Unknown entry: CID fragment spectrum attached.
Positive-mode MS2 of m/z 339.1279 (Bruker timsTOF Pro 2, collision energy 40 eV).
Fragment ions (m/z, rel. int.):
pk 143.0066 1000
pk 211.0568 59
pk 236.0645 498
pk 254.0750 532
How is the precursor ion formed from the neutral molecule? [M+H]+. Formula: C17H20ClFN2O2. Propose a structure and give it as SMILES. O=C(NC1CC1)C1CC2OCCC2N1Cc1cc(F)ccc1Cl.
